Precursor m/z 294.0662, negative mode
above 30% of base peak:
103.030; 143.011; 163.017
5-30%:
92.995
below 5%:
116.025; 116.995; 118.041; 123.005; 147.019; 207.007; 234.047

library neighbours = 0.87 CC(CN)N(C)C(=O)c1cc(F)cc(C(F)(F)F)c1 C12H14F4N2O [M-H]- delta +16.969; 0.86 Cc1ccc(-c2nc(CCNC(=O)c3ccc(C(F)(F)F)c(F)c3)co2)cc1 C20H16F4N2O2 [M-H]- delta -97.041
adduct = [M-H]-
candidate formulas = C14H9F4N3 (+0.7 ppm), C12H19Cl2NO3 (-2.4 ppm), C6H13F4N5O2S (+2.9 ppm), C12H14N3O4P (+4.4 ppm), C11H16ClF2N3S (+4.5 ppm); 22 CHNOPSFCl formulas within 5 ppm
formula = C14H9F4N3
groups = nitrile, benzene ring, pyridine, trifluoromethyl, aryl fluoride
smiles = N#Cc1ccc(NCc2cc(F)cc(C(F)(F)F)c2)cn1
name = 5-({[3-fluoro-5-(trifluoromethyl)phenyl]methyl}amino)pyridine-2-carbonitrile
instrument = Orbitrap ID-X
collision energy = NCE 60
